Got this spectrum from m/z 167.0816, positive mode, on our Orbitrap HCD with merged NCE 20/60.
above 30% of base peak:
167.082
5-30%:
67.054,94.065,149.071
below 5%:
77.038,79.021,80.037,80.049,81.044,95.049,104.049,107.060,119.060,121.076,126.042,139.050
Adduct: [M+H]+
Candidate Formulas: C8H10N2O2 (+0.6 ppm)
Formula: C8H10N2O2
Rdbe: 5
Smiles: C1CCCc2c(C(=O)O)ncn21
